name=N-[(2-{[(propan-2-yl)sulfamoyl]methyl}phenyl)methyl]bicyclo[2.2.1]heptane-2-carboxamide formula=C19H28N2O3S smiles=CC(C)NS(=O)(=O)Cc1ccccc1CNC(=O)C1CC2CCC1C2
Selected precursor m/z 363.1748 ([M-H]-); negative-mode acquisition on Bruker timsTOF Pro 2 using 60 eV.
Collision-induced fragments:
>30%: 63.9635	64.9714	105.9972	122.0288 | 5-30%: 116.0503	138.0922 | <5%: 103.0097	121.0189
Ion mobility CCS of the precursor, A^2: 184.3
